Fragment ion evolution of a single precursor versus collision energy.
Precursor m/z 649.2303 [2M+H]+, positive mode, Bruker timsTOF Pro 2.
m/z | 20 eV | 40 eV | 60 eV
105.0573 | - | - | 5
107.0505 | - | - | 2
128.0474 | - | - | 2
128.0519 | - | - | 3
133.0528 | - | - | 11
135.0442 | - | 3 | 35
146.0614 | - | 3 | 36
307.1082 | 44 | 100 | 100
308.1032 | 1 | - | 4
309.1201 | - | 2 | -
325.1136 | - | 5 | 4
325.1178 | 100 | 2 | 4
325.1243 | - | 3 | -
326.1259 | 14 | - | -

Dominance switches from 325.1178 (C18H17N2O4+) to 307.1082 (C18H15N2O3+) across the collision energy range.
What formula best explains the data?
C18H16N2O4
What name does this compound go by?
4-{[(2-oxo-1,2,3,4-tetrahydroquinolin-4-yl)formamido]methyl}benzoic acid
Molecular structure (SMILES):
O=C1CC(C(=O)NCc2ccc(C(=O)O)cc2)c2ccccc2N1
